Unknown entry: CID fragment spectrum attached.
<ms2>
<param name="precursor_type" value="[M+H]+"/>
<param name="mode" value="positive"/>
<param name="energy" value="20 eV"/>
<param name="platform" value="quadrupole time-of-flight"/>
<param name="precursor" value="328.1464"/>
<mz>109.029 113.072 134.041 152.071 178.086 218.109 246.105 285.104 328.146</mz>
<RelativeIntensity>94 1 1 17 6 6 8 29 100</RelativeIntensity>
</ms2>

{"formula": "C18H18FN3O2", "name": "4-fluoro-3-{[4-(5-methylfuran-2-carbonyl)piperazin-1-yl]methyl}benzonitrile", "smiles": "C1CN(C(=O)c2ccc(C)o2)CCN1Cc1cc(C#N)ccc1F"}
